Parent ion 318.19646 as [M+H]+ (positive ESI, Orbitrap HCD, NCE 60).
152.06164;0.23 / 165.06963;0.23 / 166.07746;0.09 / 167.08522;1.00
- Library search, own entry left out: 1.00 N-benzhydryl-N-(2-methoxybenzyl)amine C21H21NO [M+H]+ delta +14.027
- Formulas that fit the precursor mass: C21H23N3 (0.0 ppm), C13H24F5N3 (+0.5 ppm), C11H21F2N9 (+1.2 ppm), C13H27N5O2S (+2.0 ppm), C8H22F3N9O (-2.4 ppm); 7 CHNOPSFCl formulas within 5 ppm
- Top-ranked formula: C21H23N3
- Composition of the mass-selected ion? C21H24N3+
- Main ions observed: 167.08522 C13H11+, 166.07746 C13H10+, 165.06963 C13H9+
- Which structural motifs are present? tertiary amine, benzene ring, pyrazole
- What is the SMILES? c1ccc(C(c2ccccc2)N2CC(Cn3cc(C)cn3)C2)cc1
